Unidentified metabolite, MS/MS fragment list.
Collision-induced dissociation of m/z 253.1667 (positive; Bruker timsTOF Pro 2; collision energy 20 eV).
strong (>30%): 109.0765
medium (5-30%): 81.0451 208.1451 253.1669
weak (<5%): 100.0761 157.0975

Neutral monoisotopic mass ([M+H]+): 253.1667 - 1.0073 = 252.1594 Da
6 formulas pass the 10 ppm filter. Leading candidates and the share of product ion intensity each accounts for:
C9H21FN4O3 -1.4 ppm, 3%
C12H20N4O2 +3.2 ppm, 100%
C10H25N2O3P -3.4 ppm, 3%
C7H21ClN8 +6.6 ppm, 0%
C11H24O6 +8.5 ppm, 0%
Fragment-based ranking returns C12H20N4O2; error = +3.2 ppm, RDBE = 5.
Assigned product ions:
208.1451 C11H18N3O+, loss of formamide (or NH3 + CO) (CH3NO)
109.0765 C6H9N2+, loss of C6H12N2O2
100.0761 C5H10NO+, loss of C7H11N3O
81.0451 C4H5N2+, loss of C8H16N2O2
Fragment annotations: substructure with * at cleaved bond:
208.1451 *C1CC(OC)CN1Cc1ccnn1CC
109.0765 *Cc1ccnn1CC
100.0761 *C1CC(OC)CN1*
Best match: CCn1nccc1CN1CC(OC)CC1C(N)=O [C12H20N4O2]
